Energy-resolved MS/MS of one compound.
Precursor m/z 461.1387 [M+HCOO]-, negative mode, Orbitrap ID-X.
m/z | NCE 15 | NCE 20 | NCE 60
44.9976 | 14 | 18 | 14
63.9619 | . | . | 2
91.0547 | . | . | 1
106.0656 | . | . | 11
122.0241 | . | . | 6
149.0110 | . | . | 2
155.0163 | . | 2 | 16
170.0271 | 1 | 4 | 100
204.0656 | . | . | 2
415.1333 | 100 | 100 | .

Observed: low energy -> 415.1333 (C21H23N2O5S-) base peak; high energy -> 170.0271 (C7H8NO2S-) base peak.
So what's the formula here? C21H24N2O5S
Canonical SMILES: Cc1ccc(S(=O)(=O)N2CCC(C(=O)Nc3ccc4c(c3)OCCO4)CC2)cc1
